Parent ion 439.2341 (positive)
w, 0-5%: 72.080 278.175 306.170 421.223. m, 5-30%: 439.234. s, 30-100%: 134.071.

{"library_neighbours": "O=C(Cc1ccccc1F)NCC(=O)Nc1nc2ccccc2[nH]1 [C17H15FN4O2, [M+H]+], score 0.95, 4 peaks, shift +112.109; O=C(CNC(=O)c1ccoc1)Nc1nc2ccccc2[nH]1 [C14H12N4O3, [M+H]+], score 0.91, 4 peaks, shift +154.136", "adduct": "[M+H]+", "neutral_mass": "438.2267", "formula": "C24H30N4O4", "fragments": "278.175 C16H24NO3+; 134.071 C7H8N3+; 72.080 C4H10N+", "groups": "amide, benzene ring, imidazole", "smiles": "CCCC(NC(=O)Cc1ccc(OCC)c(OCC)c1)C(=O)Nc1nc2ccccc2[nH]1", "name": "N-(1H-1,3-BENZODIAZOL-2-YL)-2-[2-(3,4-DIETHOXYPHENYL)ACETAMIDO]PENTANAMIDE", "instrument": "Orbitrap ID-X", "collision_energy": "NCE 20%"}
